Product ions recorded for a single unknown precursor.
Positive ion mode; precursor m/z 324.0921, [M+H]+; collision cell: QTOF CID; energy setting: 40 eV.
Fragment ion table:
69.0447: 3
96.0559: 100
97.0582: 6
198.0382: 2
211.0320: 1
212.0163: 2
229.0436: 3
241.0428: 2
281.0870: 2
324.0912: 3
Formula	C16H13N5OS
Smiles	Cn1ncnc1Cn1cnc2cc(-c3ccccc3)sc2c1=O
Name	3-[(1-methyl-1H-1,2,4-triazol-5-yl)methyl]-6-phenyl-3H,4H-thieno[3,2-d]pyrimidin-4-one
